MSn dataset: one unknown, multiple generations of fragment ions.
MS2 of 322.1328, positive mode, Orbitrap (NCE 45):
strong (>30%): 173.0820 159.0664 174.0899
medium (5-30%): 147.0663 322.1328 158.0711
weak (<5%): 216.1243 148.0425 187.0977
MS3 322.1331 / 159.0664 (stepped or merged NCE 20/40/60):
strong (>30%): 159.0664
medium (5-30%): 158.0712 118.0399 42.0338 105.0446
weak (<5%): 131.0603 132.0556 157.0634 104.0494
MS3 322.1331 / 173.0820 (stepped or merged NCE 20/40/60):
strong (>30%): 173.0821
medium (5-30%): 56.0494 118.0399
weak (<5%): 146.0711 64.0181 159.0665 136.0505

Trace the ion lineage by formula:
C14H20N5O2S+, minus C6H13NO2S gives C8H7N4+
C14H20N5O2S+, minus C5H11NO2S gives C9H9N4+
Adduct: [M+H]+
Formula: C14H19N5O2S
Smiles: CN(CC1CN(c2ncnc3[nH]ccc23)C1)S(=O)(=O)C1CC1
